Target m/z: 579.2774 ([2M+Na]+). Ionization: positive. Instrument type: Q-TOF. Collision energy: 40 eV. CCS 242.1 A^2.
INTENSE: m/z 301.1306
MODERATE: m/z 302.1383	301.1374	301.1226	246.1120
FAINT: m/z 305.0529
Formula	C15H19FN2O2
Rdbe	7
